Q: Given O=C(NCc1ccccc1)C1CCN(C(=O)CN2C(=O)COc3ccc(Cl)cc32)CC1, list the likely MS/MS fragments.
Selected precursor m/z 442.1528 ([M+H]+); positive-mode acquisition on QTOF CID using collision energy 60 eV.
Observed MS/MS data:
big peaks (above 30% of base peak) | 112.076 / 141.011 / 168.022
mid-size peaks (5-30%) | 77.039 / 84.081 / 91.055 / 111.000 / 113.016 / 196.017
small peaks (below 5%) | 94.066 / 140.028
CCS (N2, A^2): 198.5
